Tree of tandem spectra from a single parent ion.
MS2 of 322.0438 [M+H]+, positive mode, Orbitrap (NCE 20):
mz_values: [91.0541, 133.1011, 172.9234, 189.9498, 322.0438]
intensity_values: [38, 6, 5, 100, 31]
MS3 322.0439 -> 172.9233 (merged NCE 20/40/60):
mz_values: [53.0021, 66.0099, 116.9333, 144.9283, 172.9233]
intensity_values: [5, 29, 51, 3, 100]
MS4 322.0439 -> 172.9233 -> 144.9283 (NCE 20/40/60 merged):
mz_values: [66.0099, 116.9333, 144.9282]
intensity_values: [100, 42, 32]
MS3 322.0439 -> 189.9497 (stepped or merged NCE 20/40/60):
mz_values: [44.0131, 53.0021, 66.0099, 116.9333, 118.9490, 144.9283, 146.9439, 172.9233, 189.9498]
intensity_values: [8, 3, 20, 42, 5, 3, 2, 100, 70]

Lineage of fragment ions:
C15H17BrNO2+ -(C10H15N)-> C5H2BrO2+ -(CO)-> C4H2BrO+
C15H17BrNO2+ -(C10H12)-> C5H5BrNO2+
- Molecular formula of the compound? C15H16BrNO2
- Any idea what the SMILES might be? CC(CCc1ccccc1)NC(=O)c1ccc(Br)o1
